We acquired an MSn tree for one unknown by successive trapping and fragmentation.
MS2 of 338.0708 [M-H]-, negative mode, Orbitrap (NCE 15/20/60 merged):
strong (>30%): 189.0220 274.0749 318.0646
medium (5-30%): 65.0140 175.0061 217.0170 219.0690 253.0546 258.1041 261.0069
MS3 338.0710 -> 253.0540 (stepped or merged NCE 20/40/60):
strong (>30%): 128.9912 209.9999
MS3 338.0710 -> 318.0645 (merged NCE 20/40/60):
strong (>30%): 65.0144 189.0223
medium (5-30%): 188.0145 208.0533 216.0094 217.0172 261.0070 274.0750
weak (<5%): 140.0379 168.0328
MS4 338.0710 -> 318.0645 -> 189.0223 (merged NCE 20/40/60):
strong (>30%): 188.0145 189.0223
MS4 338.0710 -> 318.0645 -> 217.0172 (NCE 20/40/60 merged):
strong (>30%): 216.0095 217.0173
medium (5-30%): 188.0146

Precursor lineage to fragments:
C15H14ClFN3O3- -(FH)-> C15H13ClN3O3-
1. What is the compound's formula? C15H15ClFN3O3
2. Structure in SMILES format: O=C(c1cc(C(=O)O)[nH]n1)N(CCC)Cc1c(F)cccc1Cl
